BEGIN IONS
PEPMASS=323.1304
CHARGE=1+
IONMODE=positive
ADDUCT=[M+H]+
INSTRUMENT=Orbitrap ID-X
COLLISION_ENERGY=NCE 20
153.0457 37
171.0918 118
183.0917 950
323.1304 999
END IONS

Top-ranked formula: C18H15FN4O. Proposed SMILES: O=C(c1ccc(F)cn1)N1CCc2c(cnn2-c2ccccc2)C1.
